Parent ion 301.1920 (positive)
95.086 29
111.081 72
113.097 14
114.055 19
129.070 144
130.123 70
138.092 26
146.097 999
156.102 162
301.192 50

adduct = [M+H]+
formula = C18H24N2O2
fragments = 156.102 C8H14NO2+; 146.097 C10H12N+; 129.070 C10H9+
smiles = O=C(NCCC1CCCCO1)NC1C2Cc3ccccc3C21
instrument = Bruker timsTOF Pro 2
collision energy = 20 eV
